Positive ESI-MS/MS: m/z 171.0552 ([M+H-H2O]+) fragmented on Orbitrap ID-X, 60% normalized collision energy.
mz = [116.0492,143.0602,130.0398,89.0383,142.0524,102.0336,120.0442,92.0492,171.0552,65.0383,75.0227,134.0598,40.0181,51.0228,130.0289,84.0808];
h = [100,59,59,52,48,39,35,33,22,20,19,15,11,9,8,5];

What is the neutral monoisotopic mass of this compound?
188.0586
Candidate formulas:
C10H8N2O2 (-0.5 ppm), C7H12ClF3 (+2.8 ppm), C5H9ClN6 (+4.1 ppm)
Molecular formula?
C10H8N2O2
Precursor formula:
C10H7N2O+
Write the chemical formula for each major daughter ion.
143.0602 C9H7N2+, 142.0524 C9H6N2+, 89.0383 C7H5+, 75.0227 C6H3+
Molecular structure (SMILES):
O=C(O)c1ccccc1-c1ncc[nH]1
Name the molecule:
2-(1H-imidazol-2-yl)benzoic acid
